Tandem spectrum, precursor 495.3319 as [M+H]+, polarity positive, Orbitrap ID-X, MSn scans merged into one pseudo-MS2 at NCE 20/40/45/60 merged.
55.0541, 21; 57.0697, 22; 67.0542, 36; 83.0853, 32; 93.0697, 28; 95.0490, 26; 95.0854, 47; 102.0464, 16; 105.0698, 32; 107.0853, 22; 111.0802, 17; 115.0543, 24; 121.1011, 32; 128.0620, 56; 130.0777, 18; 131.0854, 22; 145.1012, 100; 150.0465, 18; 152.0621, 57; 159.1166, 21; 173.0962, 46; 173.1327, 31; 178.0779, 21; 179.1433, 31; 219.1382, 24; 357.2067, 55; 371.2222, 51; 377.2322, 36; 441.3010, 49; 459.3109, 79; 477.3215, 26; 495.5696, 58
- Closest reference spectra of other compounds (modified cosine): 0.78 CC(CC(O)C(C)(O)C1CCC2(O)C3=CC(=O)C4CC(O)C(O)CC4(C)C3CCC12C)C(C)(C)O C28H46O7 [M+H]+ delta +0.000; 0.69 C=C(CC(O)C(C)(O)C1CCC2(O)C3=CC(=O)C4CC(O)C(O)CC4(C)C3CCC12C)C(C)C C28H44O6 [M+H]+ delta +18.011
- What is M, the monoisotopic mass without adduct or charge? 494.3244
- Possible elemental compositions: C23H43N8O2P (-0.1 ppm), C28H46O7 (+0.5 ppm), C19H40F2N10O3 (-1.4 ppm), C26H52Cl2N2S (+3.6 ppm), C26H43FN4O4 (-4.5 ppm); 40 CHNOPSFCl formulas within 5 ppm
- Composition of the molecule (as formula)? C28H46O7
- Major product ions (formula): 459.3109 C28H43O5+, 357.2067 C22H29O4+, 152.0621 C12H8+, 145.1012 C11H13+, 128.0620 C10H8+
- Name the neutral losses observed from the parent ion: H4O2 (two waters) to 459.3109
- Index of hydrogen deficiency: 6
- Biosynthetic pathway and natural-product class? Terpenoids; Steroids; Ecdysteroids
- Report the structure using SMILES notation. CC(C)C(C)(O)CC(O)C(C)(O)C1CCC2(O)C3=CC(=O)C4CC(O)C(O)CC4(C)C3CCC12C
- Title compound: Panuosterone
- Which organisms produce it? Tapinella panuoides
